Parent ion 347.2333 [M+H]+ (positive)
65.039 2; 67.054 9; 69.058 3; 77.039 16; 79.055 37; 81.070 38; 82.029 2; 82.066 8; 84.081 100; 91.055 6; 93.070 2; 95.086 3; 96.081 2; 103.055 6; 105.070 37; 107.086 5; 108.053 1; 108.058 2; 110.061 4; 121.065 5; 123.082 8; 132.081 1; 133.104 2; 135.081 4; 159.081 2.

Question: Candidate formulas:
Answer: C13H30N8OS (-0.9 ppm), C20H30N2O3 (+1.1 ppm), C10H28F2N8O3 (+2.3 ppm); 18 CHNOPSFCl formulas within 10 ppm
Question: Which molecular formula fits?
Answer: C20H30N2O3
Question: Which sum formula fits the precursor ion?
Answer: C20H31N2O3+
Question: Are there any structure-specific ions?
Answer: 84.081 = tetrahydropyridinium (piperidine type); 77.039 = phenyl
Question: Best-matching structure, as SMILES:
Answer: Cc1ccc(C)c(OC2CCN(C(=O)NC3CCC(O)CC3)CC2)c1
Question: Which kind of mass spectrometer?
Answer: Bruker timsTOF Pro 2
Question: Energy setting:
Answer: 60 eV
Question: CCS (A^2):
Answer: 196.6
